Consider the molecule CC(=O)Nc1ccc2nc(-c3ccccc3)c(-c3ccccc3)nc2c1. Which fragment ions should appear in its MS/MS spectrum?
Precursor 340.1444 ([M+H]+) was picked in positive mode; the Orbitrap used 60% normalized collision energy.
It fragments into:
ions = [(95.049, 36), (117.045, 55), (135.055, 38), (220.087, 1000, "C14H10N3+"), (221.071, 233), (262.098, 90, "C16H12N3O+"), (298.134, 512, "C20H16N3+"), (299.118, 103)]
